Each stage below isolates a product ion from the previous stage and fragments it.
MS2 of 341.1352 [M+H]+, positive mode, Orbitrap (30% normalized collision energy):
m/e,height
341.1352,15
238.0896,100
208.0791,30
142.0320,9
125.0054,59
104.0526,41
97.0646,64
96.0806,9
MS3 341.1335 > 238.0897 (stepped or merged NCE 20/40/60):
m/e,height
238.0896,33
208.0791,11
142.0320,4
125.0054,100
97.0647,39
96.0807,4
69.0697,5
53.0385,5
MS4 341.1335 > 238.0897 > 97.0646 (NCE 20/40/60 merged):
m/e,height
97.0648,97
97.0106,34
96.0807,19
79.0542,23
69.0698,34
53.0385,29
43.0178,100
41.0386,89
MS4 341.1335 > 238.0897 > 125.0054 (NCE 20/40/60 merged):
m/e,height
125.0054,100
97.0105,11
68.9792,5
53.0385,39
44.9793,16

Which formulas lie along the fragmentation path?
C16H25N2O2S2+ -(C4H9NS)-> C12H16NO2S+ -(C6H7NOS)-> C6H9O+
C16H25N2O2S2+ -(C4H9NS)-> C12H16NO2S+ -(C6H11NO)-> C6H5OS+
So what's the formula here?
C16H24N2O2S2
What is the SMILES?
Cc1csc(C(=O)NCC2(N3CCSCC3)CCOCC2)c1
